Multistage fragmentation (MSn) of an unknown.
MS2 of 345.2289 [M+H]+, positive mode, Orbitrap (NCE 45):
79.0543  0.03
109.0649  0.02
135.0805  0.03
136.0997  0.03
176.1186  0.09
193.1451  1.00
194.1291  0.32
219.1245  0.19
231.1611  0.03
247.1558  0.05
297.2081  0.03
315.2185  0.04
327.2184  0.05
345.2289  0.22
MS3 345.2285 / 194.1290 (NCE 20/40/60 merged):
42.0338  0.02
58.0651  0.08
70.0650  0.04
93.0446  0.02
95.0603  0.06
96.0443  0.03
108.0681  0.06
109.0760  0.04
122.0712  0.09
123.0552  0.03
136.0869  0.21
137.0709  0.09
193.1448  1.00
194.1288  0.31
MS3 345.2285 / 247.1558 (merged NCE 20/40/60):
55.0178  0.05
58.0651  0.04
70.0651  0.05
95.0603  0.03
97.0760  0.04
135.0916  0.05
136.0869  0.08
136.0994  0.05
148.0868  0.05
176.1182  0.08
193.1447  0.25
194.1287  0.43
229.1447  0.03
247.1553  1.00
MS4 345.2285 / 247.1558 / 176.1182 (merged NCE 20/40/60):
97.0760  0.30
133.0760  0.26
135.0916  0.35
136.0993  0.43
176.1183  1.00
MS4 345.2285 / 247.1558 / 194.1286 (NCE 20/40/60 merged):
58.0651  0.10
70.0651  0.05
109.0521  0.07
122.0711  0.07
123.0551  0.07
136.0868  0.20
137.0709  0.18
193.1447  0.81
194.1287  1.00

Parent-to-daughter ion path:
C19H29N4O2+, minus C6H10O gives C13H19N4O+, minus C3H5NO gives C10H14N3+
C19H29N4O2+, minus C6H10O gives C13H19N4O+, minus C3H3N gives C10H16N3O+
1. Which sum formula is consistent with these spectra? C19H28N4O2
2. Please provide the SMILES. CN1CCN(c2ccnc(NC(=O)C3CC3C3CCOCC3)c2)CC1
